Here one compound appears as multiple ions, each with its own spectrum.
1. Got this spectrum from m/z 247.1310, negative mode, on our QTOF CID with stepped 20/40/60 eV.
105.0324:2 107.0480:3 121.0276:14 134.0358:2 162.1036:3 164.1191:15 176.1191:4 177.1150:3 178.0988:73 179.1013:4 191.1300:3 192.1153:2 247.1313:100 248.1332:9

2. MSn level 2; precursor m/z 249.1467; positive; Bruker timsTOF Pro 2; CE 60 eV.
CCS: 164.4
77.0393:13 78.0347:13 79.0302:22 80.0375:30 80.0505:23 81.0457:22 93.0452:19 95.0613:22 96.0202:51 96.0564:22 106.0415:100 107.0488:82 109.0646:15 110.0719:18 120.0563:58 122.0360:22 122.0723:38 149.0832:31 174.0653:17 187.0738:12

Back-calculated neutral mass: 248.1383 from 247.1310 as [M-H]-, 248.1394 from 249.1467 as [M+H]+.
1. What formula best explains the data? C11H16N6O
2. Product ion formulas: from the [M-H]- precursor, 178.0988 C9H12N3O-, 164.1191 C9H14N3-
3. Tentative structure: CC(C)CCc1cc(NC(=O)c2c[nH]nn2)[nH]n1
